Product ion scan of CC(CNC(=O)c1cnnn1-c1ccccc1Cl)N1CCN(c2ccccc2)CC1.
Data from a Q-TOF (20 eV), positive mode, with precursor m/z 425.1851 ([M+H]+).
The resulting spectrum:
160.099 = 2; 163.124 = 4; 178.006 = 14; 189.140 = 8; 203.155 = 9; 220.181 = 2; 235.064 = 36; 246.161 = 28; 263.070 = 4; 397.180 = 3; 425.186 = 100
CCS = 197.3
